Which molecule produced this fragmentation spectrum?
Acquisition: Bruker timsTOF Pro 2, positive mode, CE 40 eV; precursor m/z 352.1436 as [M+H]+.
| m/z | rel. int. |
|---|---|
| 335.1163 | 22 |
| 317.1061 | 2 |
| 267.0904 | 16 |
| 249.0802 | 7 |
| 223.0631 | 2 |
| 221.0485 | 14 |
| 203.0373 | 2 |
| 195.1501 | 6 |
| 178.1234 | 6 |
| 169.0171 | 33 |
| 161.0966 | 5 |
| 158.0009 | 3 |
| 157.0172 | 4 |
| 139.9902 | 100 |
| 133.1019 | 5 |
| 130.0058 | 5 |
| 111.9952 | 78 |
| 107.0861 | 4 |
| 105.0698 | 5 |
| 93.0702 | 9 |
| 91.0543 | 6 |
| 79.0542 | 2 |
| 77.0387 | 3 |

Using [M+H]+, the arithmetic 352.1436 - 1.0073 gives 351.1363 Da for M.
Formula: C17H22ClN3O3, +3.9 ppm, RDBE 8 (one of 64 candidates at 10 ppm).
Diagnostic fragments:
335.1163 C17H20ClN2O3+, loss of ammonia (H3N)
267.0904 C13H16ClN2O2+, loss of C4H7NO
169.0171 C7H6ClN2O+, loss of C10H17NO2
139.9902 C6H3ClNO+, loss of C11H20N2O2
111.9952 C5H3ClN+, loss of C12H20N2O3
Bond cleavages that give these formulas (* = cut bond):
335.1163 *C(=O)C1CCOC1CC1CCN(C(=O)c2ccc(Cl)cn2)CC1
267.0904 *OC(*)CC1CCN(C(=O)c2ccc(Cl)cn2)CC1
139.9902 *C(=O)c1ccc(Cl)cn1
111.9952 *c1ccc(Cl)cn1
Everything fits C(=O)(c1ccc(Cl)cn1)N1CCC(CC2OCCC2C(N)=O)CC1, a C17H22ClN3O3 molecule.
Stereochemistry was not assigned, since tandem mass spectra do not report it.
